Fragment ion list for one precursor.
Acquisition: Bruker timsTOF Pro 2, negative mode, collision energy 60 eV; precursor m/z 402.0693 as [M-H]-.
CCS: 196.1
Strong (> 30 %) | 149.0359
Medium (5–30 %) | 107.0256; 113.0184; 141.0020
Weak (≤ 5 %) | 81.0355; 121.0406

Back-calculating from [M-H]-, 402.0693 + 1.0073 yields a neutral mass of 403.0766 Da.
Accurate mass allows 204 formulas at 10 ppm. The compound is C19H18ClN3O3S (+2.1 ppm, 12 rings plus double bonds).
Top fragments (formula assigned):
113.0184 C4H5N2S-, loss of C15H12ClNO3
81.0355 C5H5O-, loss of C14H12ClN3O2S
Structure: Cc1occc1C(=O)Nc1nc(CC(=O)NC(C)c2ccc(Cl)cc2)cs1 (C19H18ClN3O3S).
